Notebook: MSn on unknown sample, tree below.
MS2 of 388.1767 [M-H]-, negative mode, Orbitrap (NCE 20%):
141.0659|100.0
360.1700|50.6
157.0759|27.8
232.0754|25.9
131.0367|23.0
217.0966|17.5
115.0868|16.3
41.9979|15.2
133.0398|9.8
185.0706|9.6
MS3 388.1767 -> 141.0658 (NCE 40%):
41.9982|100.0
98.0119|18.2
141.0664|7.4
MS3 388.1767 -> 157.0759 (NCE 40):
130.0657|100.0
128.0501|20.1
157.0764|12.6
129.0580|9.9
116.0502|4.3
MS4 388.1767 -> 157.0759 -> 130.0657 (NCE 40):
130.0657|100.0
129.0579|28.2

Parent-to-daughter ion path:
C22H22N5O2- -(C12H13N3O2)-> C10H9N2- -(CHN)-> C9H8N-
1. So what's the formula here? C22H23N5O2
2. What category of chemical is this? Organoheterocyclic compounds / Benzo-1,2,3-triazines
3. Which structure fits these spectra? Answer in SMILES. CC(C)C(C(=O)NCCc1c[nH]c2ccccc12)n1nnc2ccccc2c1=O
4. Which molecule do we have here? EiM07-17983
